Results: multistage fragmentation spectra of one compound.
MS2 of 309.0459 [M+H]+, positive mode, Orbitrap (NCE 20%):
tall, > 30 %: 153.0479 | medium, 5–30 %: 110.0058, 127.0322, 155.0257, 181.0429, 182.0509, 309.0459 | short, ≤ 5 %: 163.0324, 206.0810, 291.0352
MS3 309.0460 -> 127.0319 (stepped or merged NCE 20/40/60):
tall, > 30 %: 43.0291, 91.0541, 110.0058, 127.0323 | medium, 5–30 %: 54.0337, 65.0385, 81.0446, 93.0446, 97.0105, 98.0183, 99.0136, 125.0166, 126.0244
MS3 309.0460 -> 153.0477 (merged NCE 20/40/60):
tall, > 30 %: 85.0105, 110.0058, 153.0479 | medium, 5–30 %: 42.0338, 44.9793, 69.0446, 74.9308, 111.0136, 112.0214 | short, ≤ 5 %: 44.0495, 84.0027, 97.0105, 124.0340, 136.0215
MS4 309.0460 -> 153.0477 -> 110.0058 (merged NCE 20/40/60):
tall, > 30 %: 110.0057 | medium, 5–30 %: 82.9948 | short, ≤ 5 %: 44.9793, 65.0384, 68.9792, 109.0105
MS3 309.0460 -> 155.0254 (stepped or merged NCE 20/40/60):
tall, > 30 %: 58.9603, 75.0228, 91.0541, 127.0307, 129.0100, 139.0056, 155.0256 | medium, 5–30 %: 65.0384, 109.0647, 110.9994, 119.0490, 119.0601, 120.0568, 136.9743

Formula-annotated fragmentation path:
C14H14ClN2O2S+ -(C9H7ClO2)-> C5H7N2S+
C14H14ClN2O2S+ -(C7H5ClO2)-> C7H9N2S+ -(C2H5N)-> C5H4NS+
C14H14ClN2O2S+ -(C6H6N2OS)-> C8H8ClO+
Formula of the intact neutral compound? C14H13ClN2O2S
Candidate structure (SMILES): CC(Oc1ccc(Cl)cc1)C(=O)NN=Cc1ccsc1
